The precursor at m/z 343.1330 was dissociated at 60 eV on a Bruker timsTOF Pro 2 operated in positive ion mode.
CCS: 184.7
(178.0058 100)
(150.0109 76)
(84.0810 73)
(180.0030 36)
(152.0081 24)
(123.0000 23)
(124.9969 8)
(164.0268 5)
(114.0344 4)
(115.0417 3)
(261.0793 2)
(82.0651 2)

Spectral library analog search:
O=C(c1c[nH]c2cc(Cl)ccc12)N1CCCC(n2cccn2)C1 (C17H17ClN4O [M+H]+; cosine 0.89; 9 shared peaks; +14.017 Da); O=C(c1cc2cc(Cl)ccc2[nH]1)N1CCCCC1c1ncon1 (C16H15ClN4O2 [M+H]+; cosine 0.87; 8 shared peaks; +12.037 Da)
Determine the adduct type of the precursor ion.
[M+H]+
Formula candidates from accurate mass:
C11H18F4N6S (+2.2 ppm), C13H27O6PS (-2.6 ppm), C18H19ClN4O (+2.9 ppm), C17H20F2O5 (-6.3 ppm); 74 CHNOPSFCl formulas within 10 ppm
What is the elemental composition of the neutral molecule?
C18H19ClN4O
Formula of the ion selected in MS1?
C18H20ClN4O+
Proposed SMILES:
Cc1cnn(CC2CCCN2C(=O)c2c[nH]c3cc(Cl)ccc23)c1
